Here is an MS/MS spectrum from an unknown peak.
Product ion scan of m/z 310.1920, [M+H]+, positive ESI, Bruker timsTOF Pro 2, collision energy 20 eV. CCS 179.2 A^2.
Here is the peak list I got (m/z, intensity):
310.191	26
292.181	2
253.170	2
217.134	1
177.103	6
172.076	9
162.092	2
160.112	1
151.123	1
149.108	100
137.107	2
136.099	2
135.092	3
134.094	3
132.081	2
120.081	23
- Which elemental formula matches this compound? C19H23N3O
- Compound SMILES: CC1c2cccn2CCN1CC(=O)Nc1ccc2c(c1)CCC2
